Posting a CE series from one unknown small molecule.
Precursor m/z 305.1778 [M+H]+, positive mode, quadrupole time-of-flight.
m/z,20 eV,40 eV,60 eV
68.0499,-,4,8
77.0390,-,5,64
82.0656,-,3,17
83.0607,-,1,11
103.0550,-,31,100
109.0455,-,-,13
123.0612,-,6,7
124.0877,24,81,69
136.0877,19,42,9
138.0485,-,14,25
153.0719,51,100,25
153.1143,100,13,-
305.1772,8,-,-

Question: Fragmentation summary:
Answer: 153.0719 C9H10FO+; 109.0455 C7H6F+; 77.0390 C6H5+
Question: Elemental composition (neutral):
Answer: C16H21FN4O
Question: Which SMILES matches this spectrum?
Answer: COc1cccc(F)c1C(C)NCc1nnc(C2CC2)n1C
